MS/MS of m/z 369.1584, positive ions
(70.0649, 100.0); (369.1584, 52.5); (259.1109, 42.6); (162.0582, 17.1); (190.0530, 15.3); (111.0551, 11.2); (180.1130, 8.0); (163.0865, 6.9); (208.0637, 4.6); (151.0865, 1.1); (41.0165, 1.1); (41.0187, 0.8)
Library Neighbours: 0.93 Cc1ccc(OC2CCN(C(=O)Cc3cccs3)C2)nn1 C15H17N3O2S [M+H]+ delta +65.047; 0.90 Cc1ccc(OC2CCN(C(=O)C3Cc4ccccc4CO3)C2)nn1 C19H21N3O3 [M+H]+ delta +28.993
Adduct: [M+H]+
Formula: C16H24N4O4S
Precursor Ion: C16H25N4O4S+
Smiles: Cc1ccc(OC2CCN(C(=O)C3CCN(S(C)(=O)=O)CC3)C2)nn1
Instrument: Orbitrap ID-X
Collision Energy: 20% (normalized)
